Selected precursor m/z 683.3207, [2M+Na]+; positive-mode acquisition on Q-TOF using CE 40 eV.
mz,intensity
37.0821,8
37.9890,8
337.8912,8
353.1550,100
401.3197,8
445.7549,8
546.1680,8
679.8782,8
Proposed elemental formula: C15H21F3N4O
